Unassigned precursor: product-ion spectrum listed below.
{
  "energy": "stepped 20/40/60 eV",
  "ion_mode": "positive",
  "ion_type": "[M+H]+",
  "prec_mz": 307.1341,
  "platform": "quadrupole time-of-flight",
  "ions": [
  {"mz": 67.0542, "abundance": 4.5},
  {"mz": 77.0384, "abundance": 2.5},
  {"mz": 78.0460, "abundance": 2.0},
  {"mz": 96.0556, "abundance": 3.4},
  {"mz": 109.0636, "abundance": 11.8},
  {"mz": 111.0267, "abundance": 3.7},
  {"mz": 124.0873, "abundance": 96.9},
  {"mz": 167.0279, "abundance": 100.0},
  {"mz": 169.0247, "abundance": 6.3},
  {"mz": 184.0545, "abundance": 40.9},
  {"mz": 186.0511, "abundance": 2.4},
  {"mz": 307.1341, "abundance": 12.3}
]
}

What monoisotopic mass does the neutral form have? 306.1263
Formula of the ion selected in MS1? C13H19N6OS+
Assign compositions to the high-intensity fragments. 184.0545 C7H10N3OS+, 167.0279 C7H7N2OS+, 124.0873 C6H10N3+
Give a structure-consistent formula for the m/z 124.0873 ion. C6H10N3+
Precursor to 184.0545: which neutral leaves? C6H9N3
Give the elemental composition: C13H18N6OS
Calculate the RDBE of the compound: 8
Groups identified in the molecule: amide, thioether
Give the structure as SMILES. n1nc(C)c(C)c(C(N)=O)c1SC(C)c1nc(CC)n[nH]1
What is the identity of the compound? 3-{[1-(3-ethyl-1H-1,2,4-triazol-5-yl)ethyl]sulfanyl}-5,6-dimethylpyridazine-4-carboxamide
